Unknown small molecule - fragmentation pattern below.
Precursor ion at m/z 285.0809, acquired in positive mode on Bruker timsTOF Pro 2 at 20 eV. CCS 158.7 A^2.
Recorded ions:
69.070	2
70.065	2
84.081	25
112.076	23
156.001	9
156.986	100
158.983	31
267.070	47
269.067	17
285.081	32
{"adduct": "[M+H]+", "precursor_ion": "C13H15ClFN2O2+", "formula": "C13H14ClFN2O2", "rdbe": "7", "smiles": "O=C(NC1CCCCNC1=O)c1ccc(F)cc1Cl"}
